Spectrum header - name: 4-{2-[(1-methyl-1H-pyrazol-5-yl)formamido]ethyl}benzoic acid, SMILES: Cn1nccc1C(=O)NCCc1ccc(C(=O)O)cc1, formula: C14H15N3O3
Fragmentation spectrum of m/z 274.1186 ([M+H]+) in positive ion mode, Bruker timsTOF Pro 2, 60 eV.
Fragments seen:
> 77.040 1000 C6H5+
> 79.055 173 C6H7+
> 81.045 121 C4H5N2+
> 82.054 32 C4H6N2+
> 83.062 152 C4H7N2+
> 93.071 26 C7H9+
> 102.046 100 C8H6+
> 103.055 726 C8H7+
> 105.071 216 C8H9+
> 109.040 420 C5H5N2O+
> 121.064 20 C8H9O+
> 131.049 47 C9H7O+
Ion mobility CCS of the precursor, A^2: 162.7
